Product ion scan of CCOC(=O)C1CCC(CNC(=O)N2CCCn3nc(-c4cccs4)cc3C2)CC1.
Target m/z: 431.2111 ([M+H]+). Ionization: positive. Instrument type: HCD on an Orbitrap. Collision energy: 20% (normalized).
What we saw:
peaks:
- {mz: 177.047, I: 4}
- {mz: 191.064, I: 4}
- {mz: 220.090, I: 98}
- {mz: 246.070, I: 13}
- {mz: 357.174, I: 18}
- {mz: 385.169, I: 10}
- {mz: 431.211, I: 100}
